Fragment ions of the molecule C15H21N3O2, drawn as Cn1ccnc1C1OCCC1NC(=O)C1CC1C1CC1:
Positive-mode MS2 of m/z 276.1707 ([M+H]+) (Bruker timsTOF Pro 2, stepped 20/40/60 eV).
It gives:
276.172 : 100 (C15H22N3O2+), 168.114 : 28 (C8H14N3O+), 150.104 : 23 (C8H12N3+), 151.089 : 15 (C8H11N2O+), 123.093 : 7 (C7H11N2+), 138.103 : 6 (C7H12N3+), 79.055 : 6 (C6H7+), 258.161 : 6 (C15H20N3O+)
CCS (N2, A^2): 168.1
